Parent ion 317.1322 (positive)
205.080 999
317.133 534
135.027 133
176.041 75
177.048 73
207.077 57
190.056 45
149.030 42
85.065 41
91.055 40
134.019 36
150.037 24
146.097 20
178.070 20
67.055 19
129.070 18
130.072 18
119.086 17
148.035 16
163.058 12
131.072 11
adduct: [M+H]+
candidate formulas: C15H14F2N6 (+0.4 ppm), C17H20N2O2S (+1.2 ppm), C12H15F3N6O (-3.2 ppm); 51 CHNOPSFCl formulas within 10 ppm
formula: C17H20N2O2S
groups: amide, benzene ring, thiazole
smiles: CCc1ccc(-c2csc(NC(=O)C3CCOCC3)n2)cc1
instrument: Bruker timsTOF Pro 2
collision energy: stepped 20/40/60 eV
ccs: 180.0
